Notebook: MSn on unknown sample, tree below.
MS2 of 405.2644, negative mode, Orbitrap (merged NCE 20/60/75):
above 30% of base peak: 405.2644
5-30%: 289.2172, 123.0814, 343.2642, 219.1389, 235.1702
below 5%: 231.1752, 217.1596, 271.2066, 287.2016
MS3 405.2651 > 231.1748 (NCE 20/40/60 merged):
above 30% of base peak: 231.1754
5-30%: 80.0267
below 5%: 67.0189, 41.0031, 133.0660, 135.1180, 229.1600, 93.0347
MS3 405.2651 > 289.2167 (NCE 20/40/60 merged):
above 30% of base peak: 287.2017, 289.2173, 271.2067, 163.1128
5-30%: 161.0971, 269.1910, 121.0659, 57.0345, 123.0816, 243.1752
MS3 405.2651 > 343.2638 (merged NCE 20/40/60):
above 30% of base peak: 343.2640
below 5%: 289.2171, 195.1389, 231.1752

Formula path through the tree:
C24H37O5- -(C8H14O4)-> C16H23O-
C24H37O5- -(C5H8O3)-> C19H29O2-
C24H37O5- -(CH2O3)-> C23H35O2-
Q: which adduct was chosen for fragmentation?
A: [M-H]-
Q: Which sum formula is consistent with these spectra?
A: C24H38O5
Q: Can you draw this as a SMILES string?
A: CC(CCC(=O)O)C1CCC2C3C(=O)CC4CC(O)CCC4(C)C3CC(O)C12C
Q: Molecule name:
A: 3alpha,12alpha-Dihydroxy-7-ketocholanic acid
